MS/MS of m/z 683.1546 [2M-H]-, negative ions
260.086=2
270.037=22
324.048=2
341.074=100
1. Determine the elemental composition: C13H18N4O3S2
2. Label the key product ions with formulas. 270.037 C10H12N3O2S2-
3. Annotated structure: CCCn1c(SCCC(N)=O)nc2cc(S(N)(=O)=O)ccc21
4. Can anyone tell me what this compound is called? 3-[(1-propyl-5-sulfamoyl-1H-1,3-benzodiazol-2-yl)sulfanyl]propanamide
5. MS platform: Bruker timsTOF Pro 2
6. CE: 40 eV
7. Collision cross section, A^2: 242.7
